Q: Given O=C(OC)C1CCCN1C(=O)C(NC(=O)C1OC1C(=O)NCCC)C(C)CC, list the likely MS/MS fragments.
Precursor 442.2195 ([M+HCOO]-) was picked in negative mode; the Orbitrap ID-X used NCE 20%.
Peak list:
mz:
364.1859; 249.1233; 44.9977; 154.0503; 114.0554; 209.1284; 207.1125; 251.1394; 346.1768; 279.1327
norm. int.:
1.00; 0.42; 0.34; 0.34; 0.26; 0.17; 0.16; 0.13; 0.12; 0.08
